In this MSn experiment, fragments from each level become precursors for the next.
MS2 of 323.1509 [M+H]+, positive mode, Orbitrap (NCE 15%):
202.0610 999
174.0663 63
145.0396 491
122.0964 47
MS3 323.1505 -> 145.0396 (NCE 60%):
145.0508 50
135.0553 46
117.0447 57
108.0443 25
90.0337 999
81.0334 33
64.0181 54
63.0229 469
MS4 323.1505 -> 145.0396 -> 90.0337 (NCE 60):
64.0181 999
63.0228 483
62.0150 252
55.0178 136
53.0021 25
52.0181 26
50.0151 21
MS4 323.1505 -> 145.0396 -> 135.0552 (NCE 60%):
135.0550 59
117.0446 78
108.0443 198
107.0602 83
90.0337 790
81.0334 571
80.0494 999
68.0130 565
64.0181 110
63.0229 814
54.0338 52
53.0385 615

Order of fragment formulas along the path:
C18H19N4O2+ -(C10H14N2O)-> C8H5N2O+ -(C2HNO)-> C6H4N+
Q: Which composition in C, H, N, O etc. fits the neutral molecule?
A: C18H18N4O2
Q: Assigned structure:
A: Cc1cccc(C)c1NC(=O)CNC(=O)c1ccc2[nH]ncc2c1
Q: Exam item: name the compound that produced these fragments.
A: N-(2,6-dimethylphenyl)-2-[(1H-indazol-5-yl)formamido]acetamide
